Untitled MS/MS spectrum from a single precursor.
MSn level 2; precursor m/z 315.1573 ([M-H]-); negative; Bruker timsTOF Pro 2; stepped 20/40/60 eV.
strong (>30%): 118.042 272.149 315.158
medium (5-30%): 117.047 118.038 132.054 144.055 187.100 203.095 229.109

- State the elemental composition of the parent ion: C15H19N6O2-
- What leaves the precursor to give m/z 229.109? C3H6N2O
- Predicted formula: C15H20N6O2
- Resolved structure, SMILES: N#Cc1ccnc(N2CCN(CCCC(=O)NC(N)=O)CC2)c1
